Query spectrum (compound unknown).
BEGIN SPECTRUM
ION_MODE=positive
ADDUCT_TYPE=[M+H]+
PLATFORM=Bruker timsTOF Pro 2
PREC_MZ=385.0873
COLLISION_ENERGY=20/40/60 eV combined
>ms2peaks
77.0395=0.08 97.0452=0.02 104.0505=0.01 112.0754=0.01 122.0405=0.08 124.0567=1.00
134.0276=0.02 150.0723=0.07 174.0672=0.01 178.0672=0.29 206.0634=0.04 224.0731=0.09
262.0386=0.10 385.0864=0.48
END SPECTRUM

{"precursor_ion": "C16H18FN2O6S+", "fragments": "262.0386 C9H12NO6S+, 178.0672 C10H9FNO+, 124.0567 C7H7FN+", "formula": "C16H17FN2O6S", "smiles": "O=C(O)C1CS(=O)(=O)CCN1C(=O)C1CC(=O)N(c2ccccc2F)C1", "name": "4-[1-(2-fluorophenyl)-5-oxopyrrolidine-3-carbonyl]-1,1-dioxo-1lambda6-thiomorpholine-3-carboxylic acid"}
